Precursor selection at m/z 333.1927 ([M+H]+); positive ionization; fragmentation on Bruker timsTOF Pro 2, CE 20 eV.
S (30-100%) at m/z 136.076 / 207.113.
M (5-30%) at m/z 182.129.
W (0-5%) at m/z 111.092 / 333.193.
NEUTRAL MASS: 332.1848
FORMULA: C17H24N4O3
SMILES: COc1cccc(NC(=O)CN(C)Cc2nc(CC(C)C)no2)c1
